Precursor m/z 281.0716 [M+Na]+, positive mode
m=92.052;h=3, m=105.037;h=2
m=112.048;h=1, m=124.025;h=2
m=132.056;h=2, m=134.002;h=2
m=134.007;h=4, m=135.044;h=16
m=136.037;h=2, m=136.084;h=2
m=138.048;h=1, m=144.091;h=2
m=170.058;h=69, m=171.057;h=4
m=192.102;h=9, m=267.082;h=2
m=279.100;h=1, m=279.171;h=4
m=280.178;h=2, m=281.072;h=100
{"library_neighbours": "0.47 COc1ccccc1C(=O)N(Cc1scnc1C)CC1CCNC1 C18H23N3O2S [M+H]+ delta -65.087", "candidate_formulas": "C14H14N2OS (-1.2 ppm), C8H13F3N2O4 (-1.4 ppm), C13H19ClOS (-8.3 ppm); 26 CHNOPSFCl formulas within 10 ppm", "formula": "C14H14N2OS", "fragments": "170.058 C9H9NNaO+", "smiles": "c1cccc(SCCC(=O)Nc2ccccc2)n1", "instrument": "Bruker timsTOF Pro 2", "collision_energy": "stepped 20/40/60 eV", "ccs": "164.9"}
